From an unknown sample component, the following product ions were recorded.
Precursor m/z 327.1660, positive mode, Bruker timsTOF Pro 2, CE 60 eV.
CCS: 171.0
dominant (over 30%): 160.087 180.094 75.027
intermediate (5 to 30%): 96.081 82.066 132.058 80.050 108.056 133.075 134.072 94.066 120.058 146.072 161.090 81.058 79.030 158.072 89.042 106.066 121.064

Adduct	[M+H]+
Formula	C15H23FN4OS
Name	N-{[(2S,4S)-4-fluoro-1-(pyrimidin-4-yl)pyrrolidin-2-yl]methyl}-N-methyl-3-(methylsulfanyl)butanamide
Smiles	n1cnccc1N1CC(F)CC1CN(C)C(=O)CC(C)SC
